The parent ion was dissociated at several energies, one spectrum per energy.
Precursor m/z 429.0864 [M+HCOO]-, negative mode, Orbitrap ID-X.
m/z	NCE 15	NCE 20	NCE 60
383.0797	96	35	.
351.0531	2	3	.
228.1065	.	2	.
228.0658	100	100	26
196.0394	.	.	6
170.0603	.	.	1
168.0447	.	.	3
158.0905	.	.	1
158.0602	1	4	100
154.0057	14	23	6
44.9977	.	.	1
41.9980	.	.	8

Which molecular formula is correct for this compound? C20H17ClN2O4
Suggested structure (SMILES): COC(=O)C(Cc1cc(=O)[nH]c2ccccc12)NC(=O)c1ccc(Cl)cc1
Known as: Rebamipide methyl ester
